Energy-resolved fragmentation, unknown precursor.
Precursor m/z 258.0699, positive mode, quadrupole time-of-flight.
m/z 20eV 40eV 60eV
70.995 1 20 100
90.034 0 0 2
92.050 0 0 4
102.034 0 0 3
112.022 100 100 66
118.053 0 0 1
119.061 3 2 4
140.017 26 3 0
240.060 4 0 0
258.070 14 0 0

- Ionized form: [M+H]+
- Fragment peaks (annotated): 140.017 C6H6NOS+; 112.022 C5H6NS+
- Formula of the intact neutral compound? C13H11N3OS
- What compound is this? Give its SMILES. Cc1nc(CC(=O)Nc2ccc(C#N)cc2)cs1
